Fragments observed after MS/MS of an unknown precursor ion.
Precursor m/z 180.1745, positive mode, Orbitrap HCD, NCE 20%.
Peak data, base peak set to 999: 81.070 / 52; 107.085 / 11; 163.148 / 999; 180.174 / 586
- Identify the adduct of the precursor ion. [M+H]+
- Assign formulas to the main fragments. 163.148 C12H19+; 81.070 C6H9+
- Deduce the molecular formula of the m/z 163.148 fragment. C12H19+
- Loss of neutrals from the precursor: H3N (ammonia) to 163.148
- Formula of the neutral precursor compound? C12H21N
- Double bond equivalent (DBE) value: 3
- Detected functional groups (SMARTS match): primary amine
- Report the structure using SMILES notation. CC(N)C12CC3CC(CC(C3)C1)C2
- Name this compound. rimantadine
